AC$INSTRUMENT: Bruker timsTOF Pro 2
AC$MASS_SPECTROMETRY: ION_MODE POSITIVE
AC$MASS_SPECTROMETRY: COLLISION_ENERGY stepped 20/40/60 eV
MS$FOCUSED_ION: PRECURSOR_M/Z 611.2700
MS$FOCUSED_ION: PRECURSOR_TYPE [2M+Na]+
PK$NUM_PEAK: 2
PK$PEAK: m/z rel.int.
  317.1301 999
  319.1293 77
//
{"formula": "C15H22N2O2S"}
